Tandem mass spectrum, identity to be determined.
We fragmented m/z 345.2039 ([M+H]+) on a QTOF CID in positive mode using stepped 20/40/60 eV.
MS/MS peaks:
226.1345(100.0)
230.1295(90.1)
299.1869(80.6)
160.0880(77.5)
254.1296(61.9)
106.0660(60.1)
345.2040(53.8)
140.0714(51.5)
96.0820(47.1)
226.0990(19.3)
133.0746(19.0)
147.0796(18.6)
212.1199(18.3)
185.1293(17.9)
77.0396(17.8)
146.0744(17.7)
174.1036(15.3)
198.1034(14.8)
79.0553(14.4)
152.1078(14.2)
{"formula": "C17H24N6O2", "smiles": "Cc1ccc(-n2nnnc2N2CCCC(O)(CC(=O)N(C)C)C2)cc1"}
